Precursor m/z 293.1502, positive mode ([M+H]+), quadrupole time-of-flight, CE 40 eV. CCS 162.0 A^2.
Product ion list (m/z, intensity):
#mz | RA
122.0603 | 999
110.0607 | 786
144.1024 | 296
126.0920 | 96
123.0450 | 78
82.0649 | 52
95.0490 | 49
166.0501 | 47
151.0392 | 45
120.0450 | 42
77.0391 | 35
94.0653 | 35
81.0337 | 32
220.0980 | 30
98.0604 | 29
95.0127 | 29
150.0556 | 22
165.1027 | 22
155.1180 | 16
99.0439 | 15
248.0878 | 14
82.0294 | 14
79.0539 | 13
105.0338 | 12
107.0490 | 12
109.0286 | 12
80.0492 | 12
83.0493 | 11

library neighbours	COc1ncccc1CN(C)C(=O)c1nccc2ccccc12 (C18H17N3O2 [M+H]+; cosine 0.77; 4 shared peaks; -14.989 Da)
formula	C15H20N2O4
groups	carboxylic acid; amide; tertiary amine; furan
smiles	CN(C)CC1(C(=O)N2CCc3occc3C2C(=O)O)CC1
